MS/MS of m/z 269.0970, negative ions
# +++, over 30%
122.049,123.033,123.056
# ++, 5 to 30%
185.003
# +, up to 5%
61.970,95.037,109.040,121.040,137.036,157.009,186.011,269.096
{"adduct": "[M-H]-", "candidate_formulas": "C10H12F2N6O (+0.8 ppm), C12H18N2O3S (+1.7 ppm), C12H18F4S (-8.4 ppm), C14H16F2O3 (-9.2 ppm), C12H15FN2O4 (+10.0 ppm); 28 CHNOPSFCl formulas within 10 ppm", "formula": "C12H18N2O3S", "fragments": "186.011 C6H6N2O3S-, 185.003 C6H5N2O3S-, 123.056 C6H7N2O-, 122.049 C6H6N2O-", "smiles": "Cc1cc(NS(=O)(=O)CCC2(C)CC2)c[nH]c1=O", "name": "N-(5-methyl-6-oxo-1,6-dihydropyridin-3-yl)-2-(1-methylcyclopropyl)ethane-1-sulfonamide", "instrument": "Bruker timsTOF Pro 2", "collision_energy": "40 eV", "ccs": "165.4"}
